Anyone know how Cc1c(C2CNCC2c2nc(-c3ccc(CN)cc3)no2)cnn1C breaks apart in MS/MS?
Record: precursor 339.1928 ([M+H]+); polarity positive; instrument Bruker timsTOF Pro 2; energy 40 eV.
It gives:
Tall (over 30%): 109.0765; 121.0767; 138.1030; 149.0714; 150.1030
Medium (5 to 30%): 116.0494; 122.0840; 123.0921; 131.0607; 132.0450; 133.0757; 135.0924; 137.0950; 148.0873; 163.0870; 174.0668; 185.0717; 192.1139; 280.1323; 293.1409
